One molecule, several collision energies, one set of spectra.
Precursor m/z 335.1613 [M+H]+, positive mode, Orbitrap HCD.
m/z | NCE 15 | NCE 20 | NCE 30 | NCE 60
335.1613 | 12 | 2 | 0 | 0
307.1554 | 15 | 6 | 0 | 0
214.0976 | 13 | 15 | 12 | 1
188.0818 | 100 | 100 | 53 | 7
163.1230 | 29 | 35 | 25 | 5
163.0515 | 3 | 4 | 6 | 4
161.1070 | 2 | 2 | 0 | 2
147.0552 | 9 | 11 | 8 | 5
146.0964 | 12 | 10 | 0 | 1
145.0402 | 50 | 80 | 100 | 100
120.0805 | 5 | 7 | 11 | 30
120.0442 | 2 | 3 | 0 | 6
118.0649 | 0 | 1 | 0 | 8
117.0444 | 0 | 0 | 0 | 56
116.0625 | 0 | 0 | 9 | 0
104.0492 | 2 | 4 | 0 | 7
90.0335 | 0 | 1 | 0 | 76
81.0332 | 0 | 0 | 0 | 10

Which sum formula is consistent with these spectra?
C18H18N6O
Inferred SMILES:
O=C(c1ccccc1-n1cnnn1)N1CCN(c2ccccc2)CC1
